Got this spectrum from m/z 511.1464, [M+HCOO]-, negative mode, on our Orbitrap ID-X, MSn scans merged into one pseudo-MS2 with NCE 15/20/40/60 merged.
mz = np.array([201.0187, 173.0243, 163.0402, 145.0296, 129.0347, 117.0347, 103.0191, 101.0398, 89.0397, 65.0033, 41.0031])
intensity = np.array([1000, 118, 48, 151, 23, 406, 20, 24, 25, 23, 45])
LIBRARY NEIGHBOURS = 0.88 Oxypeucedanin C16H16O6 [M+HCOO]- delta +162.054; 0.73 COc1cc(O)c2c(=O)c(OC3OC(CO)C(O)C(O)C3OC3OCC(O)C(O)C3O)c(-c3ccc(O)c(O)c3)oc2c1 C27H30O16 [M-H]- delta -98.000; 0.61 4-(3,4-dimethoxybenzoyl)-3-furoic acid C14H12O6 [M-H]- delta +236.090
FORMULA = C22H26O11
PRECURSOR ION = C23H27O13-
GROUPS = alcohol; glycoside; benzene ring; furan
SMILES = CC(C)(OC1OC(CO)C(O)C(O)C1O)C(O)COc1c2ccoc2cc2oc(=O)ccc12
REPORTED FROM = Prangos pabularia
